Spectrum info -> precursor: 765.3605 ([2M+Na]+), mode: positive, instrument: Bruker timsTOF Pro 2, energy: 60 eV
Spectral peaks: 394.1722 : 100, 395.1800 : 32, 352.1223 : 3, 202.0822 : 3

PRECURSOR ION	C40H50N6NaO8+
FORMULA	C20H25N3O4
RDBE	10
SMILES	CC(C)Oc1ccc(CNC(=O)N(C)Cc2ccc3c(c2)OCCO3)cn1
NAME	1-[(2,3-dihydro-1,4-benzodioxin-6-yl)methyl]-1-methyl-3-{[6-(propan-2-yloxy)pyridin-3-yl]methyl}urea
